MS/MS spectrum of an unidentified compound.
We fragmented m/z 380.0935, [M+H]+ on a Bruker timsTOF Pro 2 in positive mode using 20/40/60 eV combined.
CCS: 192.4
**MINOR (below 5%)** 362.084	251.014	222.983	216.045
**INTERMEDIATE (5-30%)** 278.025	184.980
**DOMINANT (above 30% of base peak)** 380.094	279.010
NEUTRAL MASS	379.0854
PRECURSOR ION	C18H20Cl2N3O2+
FRAGMENTS	279.010 C13H9Cl2N2O+; 278.025 C13H10Cl2N3+; 251.014 C12H9Cl2N2+
FORMULA	C18H19Cl2N3O2
RDBE	10
GROUPS	amide, benzene ring, pyrazole, aryl chloride
SMILES	O=C(NC1CCCOC1)c1nn(-c2ccc(Cl)cc2Cl)c2c1CCC2
